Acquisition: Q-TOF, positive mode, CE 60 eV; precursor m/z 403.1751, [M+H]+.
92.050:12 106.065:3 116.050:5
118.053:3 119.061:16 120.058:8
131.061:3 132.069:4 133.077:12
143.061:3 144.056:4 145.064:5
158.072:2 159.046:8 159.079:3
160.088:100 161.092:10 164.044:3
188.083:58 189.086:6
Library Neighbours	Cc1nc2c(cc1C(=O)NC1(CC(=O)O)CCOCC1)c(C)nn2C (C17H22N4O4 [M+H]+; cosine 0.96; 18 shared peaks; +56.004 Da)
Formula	C21H21F3N4O
Fragments	188.083 C10H10N3O+; 143.061 C9H7N2+
Groups	amide; benzene ring; pyridine; pyrazole; trifluoromethyl
Smiles	Cc1nc2c(cc1C(=O)NC1CC(c3ccc(C(F)(F)F)cc3)C1)c(C)nn2C
